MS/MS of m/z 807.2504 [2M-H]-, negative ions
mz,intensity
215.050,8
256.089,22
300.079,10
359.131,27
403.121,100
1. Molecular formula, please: C22H17FN4O3
2. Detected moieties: carboxylic acid; benzene ring; pyrimidine; aryl fluoride
3. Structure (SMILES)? O=C(O)C1CCC(c2nc3cc(F)ccc3c3nc(=O)c(-c4ccccc4)nn23)C1
4. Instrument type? Bruker timsTOF Pro 2
5. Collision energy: stepped 20/40/60 eV
6. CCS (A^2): 261.3
